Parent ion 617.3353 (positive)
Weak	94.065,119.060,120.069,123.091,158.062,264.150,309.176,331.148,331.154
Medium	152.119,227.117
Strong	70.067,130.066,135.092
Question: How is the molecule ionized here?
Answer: [2M+H]+
Question: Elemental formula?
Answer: C18H20N4O
Question: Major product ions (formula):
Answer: 135.092 C8H11N2+; 130.066 C9H8N+; 70.067 C4H8N+
Question: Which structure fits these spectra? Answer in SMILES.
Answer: Cn1cc(C2CCCN2C(=O)Cc2c[nH]c3ccccc23)cn1
Question: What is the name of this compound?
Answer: 2-(1H-indol-3-yl)-1-[2-(1-methyl-1H-pyrazol-4-yl)pyrrolidin-1-yl]ethan-1-one
Question: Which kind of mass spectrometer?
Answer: Bruker timsTOF Pro 2
Question: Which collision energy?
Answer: 60 eV
Question: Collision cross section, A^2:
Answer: 231.8
